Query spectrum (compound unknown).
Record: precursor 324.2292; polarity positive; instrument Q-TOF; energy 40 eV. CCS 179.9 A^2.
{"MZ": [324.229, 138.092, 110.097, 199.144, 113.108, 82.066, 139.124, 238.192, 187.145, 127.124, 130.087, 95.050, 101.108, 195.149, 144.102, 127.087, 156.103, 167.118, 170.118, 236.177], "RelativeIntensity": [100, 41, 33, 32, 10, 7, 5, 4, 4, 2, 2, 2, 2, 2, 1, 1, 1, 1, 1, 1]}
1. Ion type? [M+H]+
2. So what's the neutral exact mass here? 323.2209
3. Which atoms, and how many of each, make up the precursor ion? C17H30N3O3+
4. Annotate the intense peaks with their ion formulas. 238.192 C13H24N3O+, 199.144 C10H19N2O2+, 187.145 C9H19N2O2+, 139.124 C8H15N2+, 138.092 C8H12NO+, 113.108 C6H13N2+, 110.097 C7H12N+, 82.066 C5H8N+
5. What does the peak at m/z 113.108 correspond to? C6H13N2+
6. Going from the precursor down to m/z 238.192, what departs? C4H6O2
7. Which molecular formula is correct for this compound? C17H29N3O3
8. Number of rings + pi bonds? 5
9. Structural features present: amide, methoxy, tertiary amine, piperidine, piperazine
10. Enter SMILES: COC(C)C(=O)N1CCN(C(=O)C2CN3CCC2CC3)CC1C
